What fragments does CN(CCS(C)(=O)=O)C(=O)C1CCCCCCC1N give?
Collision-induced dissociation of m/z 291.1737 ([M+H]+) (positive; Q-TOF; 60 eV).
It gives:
# >30%
95.017
# 5-30%
77.039, 78.986, 79.055, 81.071, 91.055, 93.070, 138.059
